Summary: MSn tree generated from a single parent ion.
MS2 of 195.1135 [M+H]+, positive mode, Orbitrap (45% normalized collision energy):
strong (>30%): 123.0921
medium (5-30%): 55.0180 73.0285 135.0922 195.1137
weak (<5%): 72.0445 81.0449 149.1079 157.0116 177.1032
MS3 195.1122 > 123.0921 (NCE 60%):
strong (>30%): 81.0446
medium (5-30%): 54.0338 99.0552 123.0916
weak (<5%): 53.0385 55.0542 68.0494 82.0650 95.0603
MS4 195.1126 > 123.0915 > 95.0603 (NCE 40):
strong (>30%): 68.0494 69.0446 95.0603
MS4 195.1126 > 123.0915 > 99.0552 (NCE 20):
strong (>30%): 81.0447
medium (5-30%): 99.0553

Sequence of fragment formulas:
C10H15N2O2+ -(C3H4O2)-> C7H11N2+ -(C2H4)-> C5H7N2+
formula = C10H14N2O2
smiles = O=C(O)CCn1ncc2c1CCCC2
